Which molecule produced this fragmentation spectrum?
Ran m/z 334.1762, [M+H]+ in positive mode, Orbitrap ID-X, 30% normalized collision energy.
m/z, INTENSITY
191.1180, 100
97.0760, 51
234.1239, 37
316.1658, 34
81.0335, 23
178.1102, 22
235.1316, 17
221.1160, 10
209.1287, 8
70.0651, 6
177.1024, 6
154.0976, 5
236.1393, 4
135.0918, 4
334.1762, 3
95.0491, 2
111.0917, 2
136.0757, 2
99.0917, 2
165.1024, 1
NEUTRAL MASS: 333.1689
PRECURSOR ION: C17H24N3O4+
FRAGMENTS: 316.1658 C17H22N3O3+; 234.1239 C12H16N3O2+; 191.1180 C11H15N2O+; 97.0760 C5H9N2+; 81.0335 C5H5O+
NEUTRAL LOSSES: H2O (water) to 316.1658
FORMULA: C17H23N3O4
RDBE: 8
GROUPS: amide, alcohol, tertiary amine, piperazine, furan
SMILES: C(C(O)c1ccco1)N1CCN(CC(=O)NCc2ccco2)CC1
